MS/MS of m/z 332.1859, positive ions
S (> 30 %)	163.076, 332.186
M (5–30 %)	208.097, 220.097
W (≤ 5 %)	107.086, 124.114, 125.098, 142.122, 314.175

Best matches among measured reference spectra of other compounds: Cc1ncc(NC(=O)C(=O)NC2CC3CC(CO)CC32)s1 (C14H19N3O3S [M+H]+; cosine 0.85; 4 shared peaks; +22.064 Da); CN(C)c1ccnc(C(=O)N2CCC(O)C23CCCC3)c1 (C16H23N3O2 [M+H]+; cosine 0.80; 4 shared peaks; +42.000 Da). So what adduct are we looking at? [M+H]+. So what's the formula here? C19H25NO4. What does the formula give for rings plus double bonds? 8. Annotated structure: CC(C)(C(=O)NCC12CCCC1OCC2)c1ccc2c(c1)OCO2. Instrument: Bruker timsTOF Pro 2. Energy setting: 20 eV. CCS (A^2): 179.1.
